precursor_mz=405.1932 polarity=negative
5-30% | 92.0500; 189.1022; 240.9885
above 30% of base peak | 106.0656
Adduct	[M-H]-
Candidate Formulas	C23H26N4O3 (0.0 ppm), C18H26F4N4O2 (+3.2 ppm), C21H31N2O4P (-4.1 ppm), C12H28F2N6O7 (+4.2 ppm); 49 CHNOPSFCl formulas within 5 ppm
Formula	C23H26N4O3
Precursor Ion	C23H25N4O3-
Fragments	106.0656 C7H8N-; 92.0500 C6H6N-
Smiles	O=C(Nc1ccc(C(=O)N2CCCC2)cc1)C(=O)N1CCN(c2ccccc2)CC1
Instrument	Orbitrap ID-X
Collision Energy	60% (normalized)
